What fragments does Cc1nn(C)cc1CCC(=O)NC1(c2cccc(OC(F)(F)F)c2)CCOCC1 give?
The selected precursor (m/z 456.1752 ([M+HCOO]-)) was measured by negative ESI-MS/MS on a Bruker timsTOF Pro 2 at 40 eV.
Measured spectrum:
above 30% of base peak: 410.171,324.173,175.076,148.088,145.066,84.991. 5-30%: 218.130,147.082. below 5%: 177.090,166.098,95.061.
Ion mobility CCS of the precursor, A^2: 198.3
